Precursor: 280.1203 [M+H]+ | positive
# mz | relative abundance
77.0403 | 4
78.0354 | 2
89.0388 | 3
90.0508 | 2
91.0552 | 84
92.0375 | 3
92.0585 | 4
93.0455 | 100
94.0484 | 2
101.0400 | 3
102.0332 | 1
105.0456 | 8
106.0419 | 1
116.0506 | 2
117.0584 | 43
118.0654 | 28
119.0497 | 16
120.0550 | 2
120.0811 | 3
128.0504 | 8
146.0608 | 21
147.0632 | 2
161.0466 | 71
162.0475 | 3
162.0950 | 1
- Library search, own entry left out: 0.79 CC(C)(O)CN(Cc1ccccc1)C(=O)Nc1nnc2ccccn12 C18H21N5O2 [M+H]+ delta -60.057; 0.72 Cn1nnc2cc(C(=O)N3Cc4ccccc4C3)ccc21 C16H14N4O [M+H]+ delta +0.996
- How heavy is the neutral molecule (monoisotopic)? 279.1120
- what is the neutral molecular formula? C15H13N5O
- Main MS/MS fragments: 161.0466 C7H5N4O+; 146.0608 C9H8NO+; 118.0654 C8H8N+; 117.0584 C8H7N+; 91.0552 C7H7+
- Groups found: urea; benzene ring; pyridine
- What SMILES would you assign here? O=C(Nc1nnc2ccccn12)N1Cc2ccccc2C1
- What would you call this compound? N-{[1,2,4]triazolo[4,3-a]pyridin-3-yl}-2,3-dihydro-1H-isoindole-2-carboxamide
- Instrument: Bruker timsTOF Pro 2
- CE: 60 eV
- CCS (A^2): 166.8
